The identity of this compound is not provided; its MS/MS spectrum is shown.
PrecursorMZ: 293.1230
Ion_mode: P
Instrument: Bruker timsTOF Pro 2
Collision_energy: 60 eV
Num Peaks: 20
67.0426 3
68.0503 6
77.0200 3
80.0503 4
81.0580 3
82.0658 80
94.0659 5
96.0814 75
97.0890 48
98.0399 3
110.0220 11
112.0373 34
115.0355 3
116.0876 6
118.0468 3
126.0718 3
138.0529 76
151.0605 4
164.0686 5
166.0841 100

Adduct [M+H]+ -> M = 293.1230 - 1.0073 = 292.1157 Da
Accurate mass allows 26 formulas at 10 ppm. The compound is C11H15F3N4O2 (+3.5 ppm, 5 rings plus double bonds).
Here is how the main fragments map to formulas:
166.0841 C7H11F3N+, loss of C4H5N3O2
138.0529 C5H7F3N+, loss of C6H9N3O2
97.0890 C6H11N+, loss of C5H5F3N3O2
96.0814 C6H10N+, loss of C5H6F3N3O2
82.0658 C5H8N+, loss of C6H8F3N3O2
Fragment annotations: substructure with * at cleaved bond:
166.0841 *C1CCC(C(F)(F)F)N(C)C1
97.0890 *C1CCC(*)N(C)C1
96.0814 *C1CCC(*)N(C)C1
The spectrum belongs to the C11H15F3N4O2 compound Cc1nc(C(=O)NC2CCC(C(F)(F)F)N(C)C2)no1.
